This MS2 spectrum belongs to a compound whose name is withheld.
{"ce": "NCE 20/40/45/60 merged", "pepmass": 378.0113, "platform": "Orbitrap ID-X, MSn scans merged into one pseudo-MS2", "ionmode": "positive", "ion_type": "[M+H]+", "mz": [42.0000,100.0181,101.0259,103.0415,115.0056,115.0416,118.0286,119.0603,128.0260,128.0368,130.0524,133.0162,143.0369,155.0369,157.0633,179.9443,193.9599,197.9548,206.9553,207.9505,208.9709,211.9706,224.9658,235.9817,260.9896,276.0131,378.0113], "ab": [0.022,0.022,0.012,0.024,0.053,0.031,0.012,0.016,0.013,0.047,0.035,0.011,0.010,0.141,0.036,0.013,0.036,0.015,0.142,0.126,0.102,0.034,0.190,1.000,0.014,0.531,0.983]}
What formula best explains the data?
C15H13BrClN5
Deduced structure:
Clc1cnn(CC2CN(c3ncc4cc(Br)ccc4n3)C2)c1
